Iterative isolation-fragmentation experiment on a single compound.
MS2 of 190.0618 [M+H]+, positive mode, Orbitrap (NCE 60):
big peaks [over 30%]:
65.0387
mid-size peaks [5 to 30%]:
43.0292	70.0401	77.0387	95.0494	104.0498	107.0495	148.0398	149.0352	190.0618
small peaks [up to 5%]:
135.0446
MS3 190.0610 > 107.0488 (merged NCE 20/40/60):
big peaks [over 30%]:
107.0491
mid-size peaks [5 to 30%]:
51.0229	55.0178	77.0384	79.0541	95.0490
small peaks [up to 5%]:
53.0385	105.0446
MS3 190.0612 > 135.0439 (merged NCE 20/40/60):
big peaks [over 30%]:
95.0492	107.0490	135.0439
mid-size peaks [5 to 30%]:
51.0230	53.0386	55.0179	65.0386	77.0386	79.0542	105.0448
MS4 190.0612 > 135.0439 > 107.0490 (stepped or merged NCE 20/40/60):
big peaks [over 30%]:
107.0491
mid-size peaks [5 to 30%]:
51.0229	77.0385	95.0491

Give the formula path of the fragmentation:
C9H8N3O2+ -(C2HN3O)-> C7H7O+
C9H8N3O2+ -(CHN3)-> C8H7O2+ -(CO)-> C7H7O+
FORMULA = C9H7N3O2
SMILES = O=C(O)c1ccc(-n2cnnc2)cc1
NAME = 4-(4H-1,2,4-triazol-4-yl)benzoic acid
